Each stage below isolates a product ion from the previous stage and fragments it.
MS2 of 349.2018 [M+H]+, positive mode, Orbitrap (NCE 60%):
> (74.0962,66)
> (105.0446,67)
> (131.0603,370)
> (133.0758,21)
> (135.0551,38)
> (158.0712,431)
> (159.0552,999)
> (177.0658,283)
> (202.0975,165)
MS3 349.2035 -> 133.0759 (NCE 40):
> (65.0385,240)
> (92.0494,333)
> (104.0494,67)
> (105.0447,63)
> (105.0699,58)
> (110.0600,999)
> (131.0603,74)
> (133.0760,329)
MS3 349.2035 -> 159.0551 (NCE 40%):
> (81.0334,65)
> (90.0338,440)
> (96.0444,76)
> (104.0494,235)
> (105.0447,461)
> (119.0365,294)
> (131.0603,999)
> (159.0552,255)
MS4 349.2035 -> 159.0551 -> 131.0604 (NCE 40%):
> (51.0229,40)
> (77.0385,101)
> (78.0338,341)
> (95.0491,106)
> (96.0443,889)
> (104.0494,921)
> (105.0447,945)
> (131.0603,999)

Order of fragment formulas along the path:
C21H25N4O+ -(C13H16N2O)-> C8H9N2+
C21H25N4O+ -(C12H18N2)-> C9H7N2O+ -(CO)-> C8H7N2+
What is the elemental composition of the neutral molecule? C21H24N4O. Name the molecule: 2-(4-ethylphenyl)-1-{3-methylimidazo[1,5-a]pyridine-1-carbonyl}piperazine. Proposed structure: CCc1ccc(C2CNCCN2C(=O)c2nc(C)n3ccccc23)cc1.
